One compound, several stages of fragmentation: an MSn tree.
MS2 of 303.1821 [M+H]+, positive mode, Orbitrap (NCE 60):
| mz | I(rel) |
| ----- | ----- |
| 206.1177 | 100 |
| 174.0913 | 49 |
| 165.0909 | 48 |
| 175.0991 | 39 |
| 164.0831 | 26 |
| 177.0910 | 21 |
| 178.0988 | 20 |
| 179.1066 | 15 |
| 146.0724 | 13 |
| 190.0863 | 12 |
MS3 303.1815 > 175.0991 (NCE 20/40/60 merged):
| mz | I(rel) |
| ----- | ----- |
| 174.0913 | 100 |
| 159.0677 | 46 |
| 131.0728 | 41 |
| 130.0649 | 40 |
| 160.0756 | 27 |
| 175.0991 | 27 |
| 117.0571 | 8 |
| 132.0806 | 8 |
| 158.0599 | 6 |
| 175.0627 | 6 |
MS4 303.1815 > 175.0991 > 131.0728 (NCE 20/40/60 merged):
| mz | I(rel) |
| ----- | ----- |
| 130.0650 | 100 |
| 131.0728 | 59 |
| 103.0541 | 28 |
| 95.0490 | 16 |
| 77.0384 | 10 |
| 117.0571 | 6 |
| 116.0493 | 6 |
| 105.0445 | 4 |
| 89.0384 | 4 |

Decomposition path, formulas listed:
C16H23N4O2+ -(C5H10N3O)-> C11H13NO+ -(C2H4O)-> C9H9N+
Best-fit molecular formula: C16H22N4O2. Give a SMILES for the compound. c1(CN2CCc3cc(OC)c(OC)cc3C2)nnc(C)n1C. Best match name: 2-[(4,5-dimethyl-4H-1,2,4-triazol-3-yl)methyl]-6,7-dimethoxy-1,2,3,4-tetrahydroisoquinoline.
